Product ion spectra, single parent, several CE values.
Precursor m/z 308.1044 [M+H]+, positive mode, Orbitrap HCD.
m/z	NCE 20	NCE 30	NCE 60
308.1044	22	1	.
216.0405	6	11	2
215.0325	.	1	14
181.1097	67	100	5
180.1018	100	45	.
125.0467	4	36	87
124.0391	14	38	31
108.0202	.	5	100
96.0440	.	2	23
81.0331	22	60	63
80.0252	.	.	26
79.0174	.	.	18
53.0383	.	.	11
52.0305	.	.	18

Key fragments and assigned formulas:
181.1097 C10H15NO2+; 180.1018 C10H14NO2+; 125.0467 C6H7NO2+; 124.0391 C6H6NO2+; 96.0440 C5H6NO+; 81.0331 C5H5O+; 79.0174 C5H3O+; 53.0383 C4H5+
So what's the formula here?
C16H18ClNO3
What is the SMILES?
CCC(C)NC(=O)c1ccc(COc2ccc(Cl)cc2)o1
Molecule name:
N-(sec-butyl)-5-[(4-chlorophenoxy)methyl]-2-furamide
